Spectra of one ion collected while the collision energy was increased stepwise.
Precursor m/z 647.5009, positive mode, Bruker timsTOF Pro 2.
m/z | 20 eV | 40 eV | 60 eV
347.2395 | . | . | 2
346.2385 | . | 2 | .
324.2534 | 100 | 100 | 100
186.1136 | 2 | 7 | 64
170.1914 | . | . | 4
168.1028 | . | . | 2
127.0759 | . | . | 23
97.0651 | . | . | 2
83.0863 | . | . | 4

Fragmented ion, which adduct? [2M+H]+. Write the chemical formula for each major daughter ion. 324.2534 C19H34NO3+; 186.1136 C9H16NO3+; 127.0759 C7H11O2+. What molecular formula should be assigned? C19H33NO3. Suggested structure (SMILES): CN(C(=O)C1OCC2COCCC21)C1CCC(C(C)(C)C)CC1.
